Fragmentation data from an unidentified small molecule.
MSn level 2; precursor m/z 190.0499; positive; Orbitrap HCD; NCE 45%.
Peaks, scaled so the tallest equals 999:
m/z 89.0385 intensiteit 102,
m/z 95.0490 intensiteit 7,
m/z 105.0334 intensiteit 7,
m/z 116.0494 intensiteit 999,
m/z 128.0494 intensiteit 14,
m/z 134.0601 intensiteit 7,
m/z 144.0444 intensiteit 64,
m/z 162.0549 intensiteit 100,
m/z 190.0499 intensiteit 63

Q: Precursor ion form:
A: [M+H]+
Q: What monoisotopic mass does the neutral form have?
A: 189.0426
Q: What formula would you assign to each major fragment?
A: 162.0549 C9H8NO2+, 144.0444 C9H6NO+, 116.0494 C8H6N+
Q: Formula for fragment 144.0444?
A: C9H6NO+
Q: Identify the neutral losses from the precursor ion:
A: CO (carbon monoxide) to 162.0549; CH2O2 (formic acid (or H2O + CO)) to 144.0444
Q: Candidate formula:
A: C10H7NO3
Q: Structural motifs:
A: carboxylic acid, benzene ring
Q: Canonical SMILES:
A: O=C(O)c1coc(-c2ccccc2)n1
